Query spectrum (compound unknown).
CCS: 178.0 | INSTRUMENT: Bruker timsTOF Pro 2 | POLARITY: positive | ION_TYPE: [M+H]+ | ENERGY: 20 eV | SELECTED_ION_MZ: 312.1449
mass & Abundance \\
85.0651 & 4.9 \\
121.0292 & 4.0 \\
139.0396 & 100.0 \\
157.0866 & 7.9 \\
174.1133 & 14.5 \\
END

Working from [M+H]+: M = 312.1449 - 1.0073 = 311.1376 Da.
10 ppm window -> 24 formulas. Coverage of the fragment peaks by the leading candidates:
C12H22FNO7 -1.3 ppm, 100%
C16H17N5O2 -1.9 ppm, 100%
C15H21NO6 +2.4 ppm, 100%
Tie-break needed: C15H21NO6 = C16H17N5O2 on fragment coverage. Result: C15H21NO6 (+2.4 ppm, RDBE 6).
Diagnostic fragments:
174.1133 C8H16NO3+, loss of C7H6O3
157.0866 C8H13O3+, loss of C7H9NO3
139.0396 C7H7O3+, loss of C8H15NO3
121.0292 C7H5O2+, loss of C8H17NO4
85.0651 C5H9O+, loss of C10H13NO5
Likely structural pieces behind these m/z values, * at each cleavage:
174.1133 *NC(=O)CCOCC1CCCO1
157.0866 *C(=O)CCOCC1CCCO1
139.0396 *Cc1cc(C(=O)O)c(C)o1
121.0292 *Cc1cc(C(*)=O)c(C)o1
Verdict: Cc1oc(CNC(=O)CCOCC2CCCO2)cc1C(=O)O (formula C15H21NO6).
